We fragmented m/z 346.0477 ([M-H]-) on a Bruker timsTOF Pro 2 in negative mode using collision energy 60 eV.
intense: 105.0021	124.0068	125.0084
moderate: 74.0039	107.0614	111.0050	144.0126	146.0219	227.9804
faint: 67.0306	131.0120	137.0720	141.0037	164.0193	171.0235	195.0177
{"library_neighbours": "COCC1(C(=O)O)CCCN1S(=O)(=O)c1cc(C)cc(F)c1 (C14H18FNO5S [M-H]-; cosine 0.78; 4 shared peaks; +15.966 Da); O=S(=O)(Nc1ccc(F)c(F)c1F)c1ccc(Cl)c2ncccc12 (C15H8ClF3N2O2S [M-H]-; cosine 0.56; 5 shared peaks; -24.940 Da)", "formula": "C13H12F3N3O3S", "precursor_ion": "C13H11F3N3O3S-", "fragments": "111.0050 C6HF2-, 107.0614 C6H7N2-, 74.0039 C5N-", "groups": "aniline nitrogen; sulfonamide; benzene ring; pyrazole; aryl fluoride", "smiles": "O=S(=O)(Nc1ccc(F)c(F)c1F)c1cnn(C2CCOC2)c1"}
